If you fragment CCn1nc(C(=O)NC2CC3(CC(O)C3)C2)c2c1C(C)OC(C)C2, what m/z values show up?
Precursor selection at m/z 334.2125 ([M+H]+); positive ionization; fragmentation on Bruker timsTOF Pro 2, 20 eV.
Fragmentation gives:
strong (>30%): 207.1133 334.2129
medium (5-30%): 207.0779 224.1395
weak (<5%): 93.0699 224.1020 225.1245
Ion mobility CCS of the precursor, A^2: 188.8
